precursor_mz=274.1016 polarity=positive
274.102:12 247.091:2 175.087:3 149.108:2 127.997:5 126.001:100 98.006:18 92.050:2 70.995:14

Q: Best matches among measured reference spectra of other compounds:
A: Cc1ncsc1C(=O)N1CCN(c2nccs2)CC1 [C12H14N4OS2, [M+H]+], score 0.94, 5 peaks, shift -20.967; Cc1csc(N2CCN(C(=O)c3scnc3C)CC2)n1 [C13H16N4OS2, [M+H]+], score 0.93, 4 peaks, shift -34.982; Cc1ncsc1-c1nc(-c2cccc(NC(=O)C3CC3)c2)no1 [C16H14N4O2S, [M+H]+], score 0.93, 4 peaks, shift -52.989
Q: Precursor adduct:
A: [M+H]+
Q: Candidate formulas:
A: C9H18F2NO4P (+0.6 ppm), C14H15N3OS (+2.7 ppm), C8H15ClF3N5 (-9.1 ppm); 28 CHNOPSFCl formulas within 10 ppm
Q: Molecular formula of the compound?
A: C14H15N3OS
Q: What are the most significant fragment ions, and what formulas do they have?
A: 175.087 C10H11N2O+; 126.001 C5H4NOS+; 98.006 C4H4NS+
Q: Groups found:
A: amide; pyridine; thiazole
Q: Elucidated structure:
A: Cc1ncsc1C(=O)N(Cc1ccccn1)C1CC1
Q: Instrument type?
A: Bruker timsTOF Pro 2
Q: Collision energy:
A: 20/40/60 eV combined
Q: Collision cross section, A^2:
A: 158.7
